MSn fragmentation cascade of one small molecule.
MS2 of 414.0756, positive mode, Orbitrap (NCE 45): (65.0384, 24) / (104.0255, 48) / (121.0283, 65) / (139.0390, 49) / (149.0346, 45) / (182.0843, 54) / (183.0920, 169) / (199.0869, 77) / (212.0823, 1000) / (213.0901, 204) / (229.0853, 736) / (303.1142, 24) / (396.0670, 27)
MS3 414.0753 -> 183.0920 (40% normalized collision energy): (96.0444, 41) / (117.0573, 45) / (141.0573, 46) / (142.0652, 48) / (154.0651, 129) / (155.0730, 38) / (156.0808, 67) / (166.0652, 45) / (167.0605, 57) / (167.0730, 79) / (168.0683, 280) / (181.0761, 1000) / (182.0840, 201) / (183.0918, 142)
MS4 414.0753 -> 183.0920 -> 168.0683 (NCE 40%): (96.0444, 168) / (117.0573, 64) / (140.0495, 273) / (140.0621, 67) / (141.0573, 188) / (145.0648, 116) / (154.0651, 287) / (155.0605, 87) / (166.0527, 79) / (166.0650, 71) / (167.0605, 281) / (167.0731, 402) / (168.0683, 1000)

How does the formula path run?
C19H16N3O6S+ -(C7H5NO6S)-> C12H11N2+ -(CH3)-> C11H8N2+
Ionization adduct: [M+H]+
Formula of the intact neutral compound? C19H15N3O6S
Proposed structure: c1c(C(=O)O)cccc1S(=O)(=O)Nc1cc(-c2cccnc2)c(C)cc1[N+](=O)[O-]
Exam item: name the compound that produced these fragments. Alofanib
